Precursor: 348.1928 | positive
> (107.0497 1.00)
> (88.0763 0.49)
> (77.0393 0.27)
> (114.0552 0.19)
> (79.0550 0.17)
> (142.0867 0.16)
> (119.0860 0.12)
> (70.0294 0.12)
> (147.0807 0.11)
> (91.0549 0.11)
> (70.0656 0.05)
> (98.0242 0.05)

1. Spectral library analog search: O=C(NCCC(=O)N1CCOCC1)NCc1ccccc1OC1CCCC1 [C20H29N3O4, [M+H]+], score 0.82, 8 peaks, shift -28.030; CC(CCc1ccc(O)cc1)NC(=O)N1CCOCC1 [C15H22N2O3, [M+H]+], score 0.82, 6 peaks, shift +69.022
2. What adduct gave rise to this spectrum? [M+H]+
3. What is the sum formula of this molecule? C18H25N3O4
4. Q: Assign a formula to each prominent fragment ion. 142.0867 C7H12NO2+; 119.0860 C9H11+; 114.0552 C5H8NO2+; 107.0497 C7H7O+; 88.0763 C4H10NO+; 79.0550 C6H7+; 77.0393 C6H5+; 70.0294 C3H4NO+
5. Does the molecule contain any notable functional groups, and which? amide; urea; benzene ring; morpholine
6. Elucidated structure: CC1CN(C(=O)NCCC(=O)N2CCOCC2)Cc2ccccc2O1
7. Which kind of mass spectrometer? Bruker timsTOF Pro 2
8. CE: 60 eV
9. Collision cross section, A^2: 183.0
